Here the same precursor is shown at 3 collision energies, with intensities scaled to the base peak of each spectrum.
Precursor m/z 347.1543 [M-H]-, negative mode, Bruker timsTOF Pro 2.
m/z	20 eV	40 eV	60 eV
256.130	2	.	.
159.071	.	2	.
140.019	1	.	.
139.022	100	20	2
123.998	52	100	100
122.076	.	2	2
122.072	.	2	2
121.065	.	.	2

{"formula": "C17H24N4O2S", "smiles": "CCc1nc(C2CC(O)CN2CCOc2ccc(SC)cc2)n[nH]1"}
